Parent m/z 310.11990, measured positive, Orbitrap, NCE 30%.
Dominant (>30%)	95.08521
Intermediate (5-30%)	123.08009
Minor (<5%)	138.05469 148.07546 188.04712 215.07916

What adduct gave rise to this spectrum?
[M+H]+
Formula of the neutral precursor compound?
C16H20ClNO3
Assign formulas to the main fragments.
188.04712 C8H11ClNO2+, 138.05469 C7H8NO2+, 123.08009 C8H11O+, 95.08521 C7H11+
Structural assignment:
COc1cc(NC(=O)C2CC3CCC2C3)c(OC)cc1Cl
